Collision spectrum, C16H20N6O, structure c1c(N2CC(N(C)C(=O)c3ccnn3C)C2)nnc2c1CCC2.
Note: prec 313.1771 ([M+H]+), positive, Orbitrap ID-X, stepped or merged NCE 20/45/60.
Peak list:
 m/z (Th)     Abund
===================
 313.1769       999
 174.1026       700
 109.0394       106
 148.0867        72
 146.0711        51
 122.0711        43
  95.0601        36
 119.0601        34
  92.0492        27
 178.0976        27
 207.1477        25
 121.0759        21
